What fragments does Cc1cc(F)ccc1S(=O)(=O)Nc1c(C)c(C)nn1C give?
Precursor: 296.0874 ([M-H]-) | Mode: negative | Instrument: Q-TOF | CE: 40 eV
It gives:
short: m/z 170.9927 [C7H4FO2S-],121.9826,125.0405,232.1260,202.0776
medium: m/z 173.0075 [C7H6FO2S-],127.0020 [C6H4FS-],296.0872 [C13H15FN3O2S-],108.0379 [C7H5F-],124.0877 [C6H10N3-],171.9999,142.9968 [C6H4FOS-],141.9897,125.9943 [C6H3FS-],124.0320
tall: m/z 154.9971 [C7H4FOS-],109.0456 [C7H6F-]
Collision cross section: 161.6
